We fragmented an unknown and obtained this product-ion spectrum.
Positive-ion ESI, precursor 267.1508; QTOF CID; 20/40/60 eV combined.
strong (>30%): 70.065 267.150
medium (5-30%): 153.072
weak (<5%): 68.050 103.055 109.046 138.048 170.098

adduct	[M+H]+
precursor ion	C14H20FN2O2+
formula	C14H19FN2O2
groups	amide, methoxy, secondary amine, benzene ring, pyrrolidine, aryl fluoride
smiles	COc1cc(CCNC(=O)C2CCCN2)ccc1F
name	N-[2-(4-fluoro-3-methoxyphenyl)ethyl]pyrrolidine-2-carboxamide
